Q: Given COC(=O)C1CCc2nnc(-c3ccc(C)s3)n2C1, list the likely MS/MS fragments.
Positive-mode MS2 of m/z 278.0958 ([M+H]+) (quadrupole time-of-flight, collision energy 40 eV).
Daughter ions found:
MZ = [218.0757,278.0977,124.0223,246.0707,95.0610,204.0592,192.0598,179.0522];
rel_int = [100.0,45.1,32.1,20.6,11.1,10.6,9.8,6.7];
annotation = ["C11H12N3S+","C13H16N3O2S+","","C12H12N3OS+","","C10H10N3S+","C9H10N3S+",""]
